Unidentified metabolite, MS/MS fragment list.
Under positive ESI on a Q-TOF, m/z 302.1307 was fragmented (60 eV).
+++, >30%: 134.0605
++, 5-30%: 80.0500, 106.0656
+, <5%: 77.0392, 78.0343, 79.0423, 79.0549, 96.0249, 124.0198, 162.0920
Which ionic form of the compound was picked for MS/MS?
[M+H]+
Monoisotopic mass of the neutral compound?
301.1227
Elemental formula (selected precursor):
C16H17FN3O2+
Assigned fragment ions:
134.0605 C8H8NO+, 106.0656 C7H8N+, 80.0500 C5H6N+
Determine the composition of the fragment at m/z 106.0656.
C7H8N+
What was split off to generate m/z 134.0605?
C8H9FN2O
Formula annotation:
C16H16FN3O2
Unsaturation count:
10
Which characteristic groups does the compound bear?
amide; pyridine; aryl fluoride
Structure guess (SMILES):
O=C(NC1CCCOC1c1ccncc1)c1ccncc1F
